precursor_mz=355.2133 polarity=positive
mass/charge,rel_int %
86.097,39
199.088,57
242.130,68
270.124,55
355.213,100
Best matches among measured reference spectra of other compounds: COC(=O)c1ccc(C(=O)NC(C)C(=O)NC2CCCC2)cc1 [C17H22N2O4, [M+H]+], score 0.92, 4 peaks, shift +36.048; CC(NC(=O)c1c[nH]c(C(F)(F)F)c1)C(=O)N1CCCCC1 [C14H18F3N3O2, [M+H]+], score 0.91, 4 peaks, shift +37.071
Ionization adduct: [M+H]+
Based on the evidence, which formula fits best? C20H26N4O2
Predicted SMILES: Cc1ccccc1-n1ncc(C(=O)NC(C)C(=O)N2CCCCC2)c1C
Instrument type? Bruker timsTOF Pro 2
Which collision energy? 20 eV
CCS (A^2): 197.7
